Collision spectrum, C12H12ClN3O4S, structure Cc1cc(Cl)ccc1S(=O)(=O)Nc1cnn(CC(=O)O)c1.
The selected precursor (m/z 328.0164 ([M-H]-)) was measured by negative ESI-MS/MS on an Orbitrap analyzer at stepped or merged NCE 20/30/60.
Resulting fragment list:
S (over 30%) | 125.016,188.978,284.026
M (5 to 30%) | 63.962,139.032,203.989,328.016
W (up to 5%) | 170.968,230.004,257.015
